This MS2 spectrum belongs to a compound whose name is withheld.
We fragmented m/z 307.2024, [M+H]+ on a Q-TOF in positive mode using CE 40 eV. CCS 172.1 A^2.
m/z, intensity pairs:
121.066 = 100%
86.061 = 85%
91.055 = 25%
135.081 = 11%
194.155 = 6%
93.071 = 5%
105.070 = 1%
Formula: C17H26N2O3
Smiles: COc1ccccc1CC(C)(C)CNC(=O)C1COCCN1
